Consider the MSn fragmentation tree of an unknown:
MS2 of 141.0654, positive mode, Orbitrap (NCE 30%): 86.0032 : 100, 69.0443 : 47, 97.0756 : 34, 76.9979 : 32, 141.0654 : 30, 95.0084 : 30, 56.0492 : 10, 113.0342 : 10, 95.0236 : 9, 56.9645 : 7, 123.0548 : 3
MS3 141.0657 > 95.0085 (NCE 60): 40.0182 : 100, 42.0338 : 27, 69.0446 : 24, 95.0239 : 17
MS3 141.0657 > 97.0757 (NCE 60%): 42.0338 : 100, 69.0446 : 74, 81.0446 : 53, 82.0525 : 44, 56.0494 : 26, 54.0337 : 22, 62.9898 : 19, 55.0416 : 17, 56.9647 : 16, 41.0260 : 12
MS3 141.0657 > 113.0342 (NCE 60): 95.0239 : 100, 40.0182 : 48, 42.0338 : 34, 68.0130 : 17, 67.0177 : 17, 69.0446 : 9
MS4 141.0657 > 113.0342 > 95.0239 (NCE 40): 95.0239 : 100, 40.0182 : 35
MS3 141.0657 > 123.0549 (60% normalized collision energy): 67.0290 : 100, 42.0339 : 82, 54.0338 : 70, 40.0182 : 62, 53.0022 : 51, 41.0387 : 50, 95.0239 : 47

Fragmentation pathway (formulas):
C6H9N2O2+ -(CO2)-> C5H9N2+
C6H9N2O2+ -(C2H4)-> C4H5N2O2+ -(H2O)-> C4H3N2O+
C6H9N2O2+ -(H2O)-> C6H7N2O+
Question: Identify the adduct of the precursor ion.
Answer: [M+H]+
Question: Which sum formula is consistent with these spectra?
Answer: C6H8N2O2
Question: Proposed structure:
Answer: CCc1[nH]ncc1C(=O)O
Question: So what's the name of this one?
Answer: 5-ethyl-1H-pyrazole-4-carboxylic acid
